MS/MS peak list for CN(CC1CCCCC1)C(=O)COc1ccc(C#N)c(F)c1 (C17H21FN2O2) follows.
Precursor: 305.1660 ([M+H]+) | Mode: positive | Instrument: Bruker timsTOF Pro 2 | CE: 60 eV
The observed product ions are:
67.0541 10 C5H7+
74.0602 22 C3H8NO+
79.0549 14
81.0703 43 C6H9+
95.0290 15 C6H4F+
95.0849 10 C7H11+
100.0181 11 C7H2N+
102.0342 10 C7H4N+
120.0249 47 C7H3FN+
122.0405 19 C7H5FN+
138.0352 31 C7H5FNO+
148.0307 23
150.0341 14
154.1228 100 C9H16NO+
CCS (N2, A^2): 181.9
